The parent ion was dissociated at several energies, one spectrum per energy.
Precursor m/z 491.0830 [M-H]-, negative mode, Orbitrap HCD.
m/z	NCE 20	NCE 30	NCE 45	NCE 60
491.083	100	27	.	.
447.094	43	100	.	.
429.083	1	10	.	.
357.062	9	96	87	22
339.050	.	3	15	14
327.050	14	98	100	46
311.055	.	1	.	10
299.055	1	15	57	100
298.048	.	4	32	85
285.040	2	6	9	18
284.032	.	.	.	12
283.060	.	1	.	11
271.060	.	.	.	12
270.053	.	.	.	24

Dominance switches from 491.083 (C22H19O13-) to 299.055 (C16H11O6-) across the collision energy range.
FRAGMENTS: 447.094 C21H19O11-; 429.083 C21H17O10-; 357.062 C18H13O8-; 339.050 C18H11O7-; 327.050 C17H11O7-; 299.055 C16H11O6-; 298.048 C16H10O6-; 285.040 C15H9O6-
FORMULA: C22H20O13
CLASS: Benzenoids / Anthracenes
SMILES: Cc1c(C(=O)O)c(O)cc2c1C(=O)c1c(O)c(C3OC(CO)C(O)C(O)C3O)c(O)c(O)c1C2=O
NAME: Carminic acid
